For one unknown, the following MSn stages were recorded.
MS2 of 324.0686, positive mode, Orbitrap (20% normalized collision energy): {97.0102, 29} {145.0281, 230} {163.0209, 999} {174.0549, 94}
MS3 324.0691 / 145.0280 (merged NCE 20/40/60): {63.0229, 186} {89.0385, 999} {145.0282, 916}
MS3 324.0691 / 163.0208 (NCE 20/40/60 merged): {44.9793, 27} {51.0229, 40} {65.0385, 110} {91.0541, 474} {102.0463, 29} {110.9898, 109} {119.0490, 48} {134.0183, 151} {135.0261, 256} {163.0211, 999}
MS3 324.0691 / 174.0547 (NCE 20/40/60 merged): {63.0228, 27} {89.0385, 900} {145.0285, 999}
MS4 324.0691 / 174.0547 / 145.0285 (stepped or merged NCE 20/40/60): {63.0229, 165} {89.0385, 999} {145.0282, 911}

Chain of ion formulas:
C18H14NO3S+, minus C9H9NOS gives C9H5O2+
C18H14NO3S+, minus C9H7NO2 gives C9H7OS+
C18H14NO3S+, minus C8H6OS gives C10H8NO2+, minus CH3N gives C9H5O2+
How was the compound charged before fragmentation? [M+H]+
Predicted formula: C18H13NO3S
Q: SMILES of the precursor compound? O=C(NCc1cc(-c2ccco2)cs1)c1cc2ccccc2o1
